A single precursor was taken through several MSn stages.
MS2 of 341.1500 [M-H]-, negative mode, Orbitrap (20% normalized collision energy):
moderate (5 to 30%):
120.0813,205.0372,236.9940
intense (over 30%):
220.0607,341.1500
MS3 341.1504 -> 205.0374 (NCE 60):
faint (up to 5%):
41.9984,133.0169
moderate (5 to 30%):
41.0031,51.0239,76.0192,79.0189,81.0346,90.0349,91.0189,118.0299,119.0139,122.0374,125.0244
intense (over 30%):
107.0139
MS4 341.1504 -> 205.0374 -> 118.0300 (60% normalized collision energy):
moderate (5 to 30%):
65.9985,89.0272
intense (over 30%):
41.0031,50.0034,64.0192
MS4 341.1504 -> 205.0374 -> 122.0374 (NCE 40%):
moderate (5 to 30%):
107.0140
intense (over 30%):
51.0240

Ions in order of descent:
C19H21N2O4- -(C9H14N)-> C10H7NO4- -(C3H3O3)-> C7H4NO-
C19H21N2O4- -(C9H14N)-> C10H7NO4- -(C3HNO2)-> C7H6O2-
Q: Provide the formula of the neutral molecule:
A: C19H22N2O4
Q: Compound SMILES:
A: COc1ccc(C(=O)NCC(=O)Nc2cc(C)cc(C)c2)cc1OC
